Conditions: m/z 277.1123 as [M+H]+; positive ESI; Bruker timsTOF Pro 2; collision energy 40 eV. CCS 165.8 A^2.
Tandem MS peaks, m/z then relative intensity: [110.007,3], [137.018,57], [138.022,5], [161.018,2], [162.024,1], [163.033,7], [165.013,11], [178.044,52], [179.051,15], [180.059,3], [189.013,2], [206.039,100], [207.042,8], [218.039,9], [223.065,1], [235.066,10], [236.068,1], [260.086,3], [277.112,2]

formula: C13H16N4OS
smiles: Cc1nc(N)c2c(C)c(C(=O)N3CCC3C)sc2n1
name: 2,5-dimethyl-6-(2-methylazetidine-1-carbonyl)thieno[2,3-d]pyrimidin-4-amine
